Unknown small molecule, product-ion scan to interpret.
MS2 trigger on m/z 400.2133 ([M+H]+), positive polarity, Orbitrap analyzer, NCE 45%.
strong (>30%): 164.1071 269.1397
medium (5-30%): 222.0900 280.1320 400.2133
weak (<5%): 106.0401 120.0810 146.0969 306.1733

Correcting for [M+H]+, the parent compound comes out at 400.2133 - 1.0073 = 399.2060 Da.
Entry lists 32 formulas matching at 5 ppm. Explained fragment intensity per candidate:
C24H25N5O +0.3 ppm, 100%
C20H30FNO6 +0.8 ppm, 97%
C21H26FN5O2 -2.6 ppm, 100%
Fragment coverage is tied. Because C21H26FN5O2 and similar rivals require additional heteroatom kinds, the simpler C24H25N5O is chosen (+0.3 ppm; RDBE 15).
Fragment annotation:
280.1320 C16H16N4O+, loss of C8H10N
164.1071 C10H14NO+, loss of C14H12N4
146.0969 C10H12N+, loss of C14H14N4O
120.0810 C8H10N+, loss of C16H16N4O
Solution: N-(3,5-DIMETHYLPHENYL)-2-[4-(MORPHOLIN-4-YL)PHENYL]IMIDAZO[1,2-A]PYRAZIN-3-AMINE (C24H25N5O), SMILES Cc1cc(C)cc(Nc2c(-c3ccc(N4CCOCC4)cc3)nc3cnccn23)c1.
